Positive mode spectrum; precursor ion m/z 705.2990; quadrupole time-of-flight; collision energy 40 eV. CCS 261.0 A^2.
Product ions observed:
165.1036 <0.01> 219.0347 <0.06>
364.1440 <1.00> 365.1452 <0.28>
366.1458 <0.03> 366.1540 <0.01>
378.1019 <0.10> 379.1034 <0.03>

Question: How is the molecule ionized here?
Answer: [2M+Na]+
Question: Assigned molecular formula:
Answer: C19H20FN3O2
Question: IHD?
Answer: 11
Question: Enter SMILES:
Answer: O=C(CNC(=O)NC1CC1c1cccc(F)c1)NCc1ccccc1
